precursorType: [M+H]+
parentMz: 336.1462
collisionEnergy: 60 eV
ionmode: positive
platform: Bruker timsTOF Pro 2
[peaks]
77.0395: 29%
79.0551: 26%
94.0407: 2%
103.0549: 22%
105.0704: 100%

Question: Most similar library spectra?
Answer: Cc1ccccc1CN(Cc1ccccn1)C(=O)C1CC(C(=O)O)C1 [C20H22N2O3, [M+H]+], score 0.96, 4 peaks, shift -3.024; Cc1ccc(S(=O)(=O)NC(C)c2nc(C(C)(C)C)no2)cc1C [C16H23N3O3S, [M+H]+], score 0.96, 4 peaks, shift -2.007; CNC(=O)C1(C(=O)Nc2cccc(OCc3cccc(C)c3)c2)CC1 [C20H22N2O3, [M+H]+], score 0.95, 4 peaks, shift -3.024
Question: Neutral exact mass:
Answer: 335.1382
Question: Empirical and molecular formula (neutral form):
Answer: C18H17N5O2
Question: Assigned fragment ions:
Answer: 105.0704 C8H9+; 103.0549 C8H7+; 79.0551 C6H7+; 77.0395 C6H5+
Question: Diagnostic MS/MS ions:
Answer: 77.0395 = phenyl
Question: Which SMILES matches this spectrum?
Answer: Cc1ccc(Cn2cccc(NC(=O)c3nccnc3N)c2=O)cc1
